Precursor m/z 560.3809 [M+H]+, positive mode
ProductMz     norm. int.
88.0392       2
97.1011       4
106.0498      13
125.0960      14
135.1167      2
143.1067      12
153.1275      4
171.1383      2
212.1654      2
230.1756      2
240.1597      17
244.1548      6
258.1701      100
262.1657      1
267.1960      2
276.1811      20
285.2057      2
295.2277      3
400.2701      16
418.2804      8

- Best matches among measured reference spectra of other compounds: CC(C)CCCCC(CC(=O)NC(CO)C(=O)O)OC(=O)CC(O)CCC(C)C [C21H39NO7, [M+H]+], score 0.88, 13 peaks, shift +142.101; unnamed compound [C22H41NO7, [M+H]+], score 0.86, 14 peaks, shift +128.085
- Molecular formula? C29H53NO9
- Peak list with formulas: 400.2701 C21H38NO6+, 276.1811 C13H26NO5+, 258.1701 C13H24NO4+, 240.1597 C13H22NO3+, 125.0960 C8H13O+
- Class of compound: Carboxylic acids and derivatives / Amino acids, peptides, and analogues
- Candidate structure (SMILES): CC(C)CCCCC(CC(=O)NC(CO)C(=O)O)OC(=O)CC(CCC(C)C)OC(=O)CC(O)CCC(C)C
- MS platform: Orbitrap ID-X
- Which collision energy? NCE 20%
